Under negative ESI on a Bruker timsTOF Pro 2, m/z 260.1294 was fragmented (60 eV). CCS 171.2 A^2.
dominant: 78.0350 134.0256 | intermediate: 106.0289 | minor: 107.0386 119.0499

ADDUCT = [M-H]-
FORMULA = C15H19NO3
PRECURSOR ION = C15H18NO3-
FRAGMENTS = 134.0256 C7H4NO2-, 106.0289 C6H4NO-, 78.0350 C5H4N-
RDBE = 7
GROUPS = amide, benzene ring
SMILES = O=C(Nc1ccc(OC2COC2)cc1)C1CCCC1
